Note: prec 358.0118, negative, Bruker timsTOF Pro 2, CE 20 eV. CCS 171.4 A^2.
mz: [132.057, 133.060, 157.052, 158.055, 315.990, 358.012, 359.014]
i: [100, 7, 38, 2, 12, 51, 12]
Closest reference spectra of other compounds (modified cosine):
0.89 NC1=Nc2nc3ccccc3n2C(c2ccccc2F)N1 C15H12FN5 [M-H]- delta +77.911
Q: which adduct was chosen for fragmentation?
[M-H]-
Formula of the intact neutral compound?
C15H11BrFN5
Fragment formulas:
315.990 C14H8BrFN3-; 157.052 C8H5N4-
SMILES:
NC1=Nc2nc3ccccc3n2C(c2ccc(F)c(Br)c2)N1
